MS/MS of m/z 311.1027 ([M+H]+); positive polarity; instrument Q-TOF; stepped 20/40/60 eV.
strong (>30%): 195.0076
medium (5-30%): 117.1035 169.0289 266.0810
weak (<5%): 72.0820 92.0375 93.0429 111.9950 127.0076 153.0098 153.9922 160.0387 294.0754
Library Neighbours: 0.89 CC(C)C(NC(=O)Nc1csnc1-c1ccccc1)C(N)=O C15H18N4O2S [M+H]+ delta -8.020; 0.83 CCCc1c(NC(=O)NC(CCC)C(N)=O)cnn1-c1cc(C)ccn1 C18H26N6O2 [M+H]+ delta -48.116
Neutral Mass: 310.0945
Formula: C12H15ClN6O2
Diagnostic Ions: 72.0820 = valine immonium
Name: (2R)-2-[({7-chloro-[1,2,4]triazolo[1,5-a]pyridin-2-yl}carbamoyl)amino]-3-methylbutanamide
Smiles: CC(C)C(NC(=O)Nc1nc2cc(Cl)ccn2n1)C(N)=O
